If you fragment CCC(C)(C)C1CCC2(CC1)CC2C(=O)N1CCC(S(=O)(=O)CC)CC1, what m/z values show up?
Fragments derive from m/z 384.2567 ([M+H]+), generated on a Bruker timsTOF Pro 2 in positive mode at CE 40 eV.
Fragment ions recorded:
major: 109.1018 [C8H13+] 178.0902 [C7H16NO2S+]
moderate: 81.0708 [C6H9+] 83.0500 [C5H7O+] 84.0818 [C5H10N+] 91.0547 [C7H7+] 93.0706 [C7H9+] 95.0862 [C7H11+] 105.0704 [C8H9+] 107.0862 [C8H11+] 109.0654 [C7H9O+] 119.0860 [C9H11+] 121.1019 [C9H13+] 123.0809 [C8H11O+] 123.1174 [C9H15+] 133.1019 135.1173 [C10H15+] 137.0967 [C9H13O+] 147.1175 [C11H15+] 189.1647 [C14H21+]
CCS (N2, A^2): 199.1
